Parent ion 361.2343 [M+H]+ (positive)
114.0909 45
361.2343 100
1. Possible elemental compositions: C15H32ClF3N4 (+0.7 ppm), C18H28N6O2 (-1.0 ppm), C23H30F2O (+1.5 ppm), C10H30ClFN10O (-1.8 ppm); 15 CHNOPSFCl formulas within 5 ppm
2. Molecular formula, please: C18H28N6O2
3. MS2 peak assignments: 114.0909 C6H12NO+
4. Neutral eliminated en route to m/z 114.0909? C12H17N5O
5. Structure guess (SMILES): CC(C)(C)c1nn(C)cc1C(=O)Nc1cnn(CCN2CCOCC2)c1
6. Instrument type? Orbitrap ID-X
7. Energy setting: NCE 20
